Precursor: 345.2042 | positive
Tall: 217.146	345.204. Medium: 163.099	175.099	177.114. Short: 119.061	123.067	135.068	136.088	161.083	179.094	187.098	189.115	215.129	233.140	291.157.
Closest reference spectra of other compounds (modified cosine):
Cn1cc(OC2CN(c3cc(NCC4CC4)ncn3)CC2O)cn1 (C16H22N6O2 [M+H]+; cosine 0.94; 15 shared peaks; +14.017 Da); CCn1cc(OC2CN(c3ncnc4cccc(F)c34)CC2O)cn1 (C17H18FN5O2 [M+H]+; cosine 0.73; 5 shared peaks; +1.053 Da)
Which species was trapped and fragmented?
[M+H]+
Mass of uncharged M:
344.1961
Neutral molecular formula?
C17H24N6O2
Compound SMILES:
CCn1cc(OC2CN(c3cc(NCC4CC4)ncn3)CC2O)cn1
MS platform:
Bruker timsTOF Pro 2
Which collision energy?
stepped 20/40/60 eV
Collision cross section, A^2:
194.5
